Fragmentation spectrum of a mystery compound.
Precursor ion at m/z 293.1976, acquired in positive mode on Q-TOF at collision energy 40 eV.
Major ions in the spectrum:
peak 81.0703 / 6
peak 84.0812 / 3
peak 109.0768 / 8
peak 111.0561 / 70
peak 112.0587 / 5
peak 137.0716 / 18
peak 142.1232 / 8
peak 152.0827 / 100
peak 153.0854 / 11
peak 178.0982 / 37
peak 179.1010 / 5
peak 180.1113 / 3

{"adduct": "[M+H]+", "precursor_ion": "C15H25N4O2+", "formula": "C15H24N4O2", "smiles": "C1(CCN2CCN(c3cc(OC)ncn3)CC2)CCCO1"}
